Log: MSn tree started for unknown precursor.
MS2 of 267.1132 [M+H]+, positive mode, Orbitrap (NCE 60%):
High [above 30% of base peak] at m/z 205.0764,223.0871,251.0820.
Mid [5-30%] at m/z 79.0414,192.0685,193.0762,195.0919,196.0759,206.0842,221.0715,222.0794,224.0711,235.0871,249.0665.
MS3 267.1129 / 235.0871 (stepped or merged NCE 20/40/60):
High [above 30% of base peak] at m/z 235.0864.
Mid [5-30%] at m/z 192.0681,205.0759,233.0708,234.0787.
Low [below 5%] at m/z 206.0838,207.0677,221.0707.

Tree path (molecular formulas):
C16H15N2O2+, minus CH4O gives C15H11N2O+
Elemental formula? C16H14N2O2. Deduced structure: COc1ccc(C=C(C#N)c2cccnc2)cc1OC.
